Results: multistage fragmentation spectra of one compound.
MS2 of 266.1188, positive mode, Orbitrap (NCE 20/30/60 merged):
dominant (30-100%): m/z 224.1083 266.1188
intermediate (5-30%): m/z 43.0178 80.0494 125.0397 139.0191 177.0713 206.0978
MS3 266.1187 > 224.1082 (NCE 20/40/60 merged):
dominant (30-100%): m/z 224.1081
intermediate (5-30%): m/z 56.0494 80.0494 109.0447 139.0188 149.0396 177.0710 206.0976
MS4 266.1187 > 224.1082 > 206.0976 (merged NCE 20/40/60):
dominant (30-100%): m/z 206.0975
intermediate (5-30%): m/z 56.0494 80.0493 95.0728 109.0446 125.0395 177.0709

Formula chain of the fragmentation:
C14H17FNO3+ -(C2H2O)-> C12H15FNO2+ -(H2O)-> C12H13FNO+
Question: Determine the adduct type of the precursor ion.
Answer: [M+H]+
Question: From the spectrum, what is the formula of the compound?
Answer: C14H16FNO3
Question: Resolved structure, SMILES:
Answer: CC(=O)N1CCC(C(=O)c2cc(F)ccc2O)CC1
